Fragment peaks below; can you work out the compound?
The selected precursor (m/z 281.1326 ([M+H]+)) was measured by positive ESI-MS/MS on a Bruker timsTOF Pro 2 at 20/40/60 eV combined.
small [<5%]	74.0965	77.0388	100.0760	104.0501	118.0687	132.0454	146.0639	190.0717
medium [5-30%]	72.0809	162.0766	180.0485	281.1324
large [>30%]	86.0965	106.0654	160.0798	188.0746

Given [M+H]+, one obtains M = 281.1326 - 1.0073 = 280.1253 Da.
At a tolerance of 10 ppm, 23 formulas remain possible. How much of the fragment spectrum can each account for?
C11H21FN2O3S -1.3 ppm, 81%
C9H15F3N6O -2.2 ppm, 58%
C14H20N2O2S +2.8 ppm, 97%
C7H17FN8OS +8.3 ppm, 77%
C11H24N2O2S2 -9.3 ppm, 80%
Going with C14H20N2O2S here - most fragments fit it, +2.8 ppm off, RDBE 6.
Given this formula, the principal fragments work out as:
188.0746 C8H14NO2S+, loss of C6H7N
180.0485 C9H10NOS+, loss of C5H11NO
160.0798 C7H14NOS+, loss of C7H7NO
132.0454 C8H6NO+, loss of C6H15NOS
118.0687 C5H12NS+, loss of C9H9NO2
106.0654 C7H8N+, loss of C7H13NO2S
86.0965 C5H12N+, loss of C9H9NO2S
77.0388 C6H5+, loss of C8H16N2O2S; phenyl
72.0809 C4H10N+, loss of C10H11NO2S
Parts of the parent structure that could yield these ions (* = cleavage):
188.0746 *C(=O)CSCC(=O)N(CC)CC
180.0485 *CSCC(=O)Nc1ccccc1
160.0798 *CSCC(=O)N(CC)CC
132.0454 *CC(=O)Nc1ccccc1
Note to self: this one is CCN(CC)C(=O)CSCC(=O)Nc1ccccc1, C14H20N2O2S.
